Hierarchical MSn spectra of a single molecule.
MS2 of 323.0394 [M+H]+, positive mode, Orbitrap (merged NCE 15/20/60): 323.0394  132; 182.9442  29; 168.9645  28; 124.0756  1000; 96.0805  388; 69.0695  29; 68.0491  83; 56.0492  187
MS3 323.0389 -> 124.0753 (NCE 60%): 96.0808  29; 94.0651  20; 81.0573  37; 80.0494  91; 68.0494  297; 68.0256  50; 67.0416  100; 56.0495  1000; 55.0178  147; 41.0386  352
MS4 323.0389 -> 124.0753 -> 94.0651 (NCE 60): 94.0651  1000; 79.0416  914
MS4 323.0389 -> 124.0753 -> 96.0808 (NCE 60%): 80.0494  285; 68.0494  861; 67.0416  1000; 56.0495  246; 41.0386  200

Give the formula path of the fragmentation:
C14H16BrN2O2+ -(C7H6BrNO)-> C7H10NO+ -(CH2O)-> C6H8N+
C14H16BrN2O2+ -(C7H6BrNO)-> C7H10NO+ -(CO)-> C6H10N+
Q: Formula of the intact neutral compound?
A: C14H15BrN2O2
Q: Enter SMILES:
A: O=C(NC1CC(=O)N(C2CC2)C1)c1ccc(Br)cc1
